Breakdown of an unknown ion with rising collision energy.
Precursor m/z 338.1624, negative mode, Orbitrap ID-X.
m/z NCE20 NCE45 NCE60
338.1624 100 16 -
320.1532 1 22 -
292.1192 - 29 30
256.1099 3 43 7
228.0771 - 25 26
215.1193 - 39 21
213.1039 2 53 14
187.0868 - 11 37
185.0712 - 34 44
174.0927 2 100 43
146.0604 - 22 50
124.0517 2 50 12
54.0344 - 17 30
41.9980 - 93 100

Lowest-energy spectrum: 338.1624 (C18H20N5O2-) on top. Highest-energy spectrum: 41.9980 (CNO-) on top.
Adduct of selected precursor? [M-H]-. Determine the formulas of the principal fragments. 320.1532 C18H18N5O-, 292.1192 C16H14N5O-, 256.1099 C14H14N3O2-, 228.0771 C12H10N3O2-, 215.1193 C13H15N2O-, 213.1039 C13H13N2O-, 187.0868 C11H11N2O-, 185.0712 C11H9N2O-. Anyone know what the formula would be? C18H21N5O2. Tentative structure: CC(=NNC(=O)c1ccn(C)n1)c1ccc(NC(=O)C2CCC2)cc1.
